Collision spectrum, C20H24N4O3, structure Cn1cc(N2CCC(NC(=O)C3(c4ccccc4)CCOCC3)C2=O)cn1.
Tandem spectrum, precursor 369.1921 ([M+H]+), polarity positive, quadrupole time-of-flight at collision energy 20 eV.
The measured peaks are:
30-100%: 161.0962 [C11H13O+], 181.1084 [C8H13N4O+], 369.1923 [C20H25N4O3+]. 5-30%: 143.0860 [C11H11+], 164.0822 [C8H10N3O+], 191.0928 [C9H11N4O+], 351.1820 [C20H23N4O2+]. 0-5%: 91.0547 [C7H7+], 105.0700 [C8H9+], 110.0716 [C5H8N3+], 117.0703 [C9H9+], 131.0861 [C10H11+].
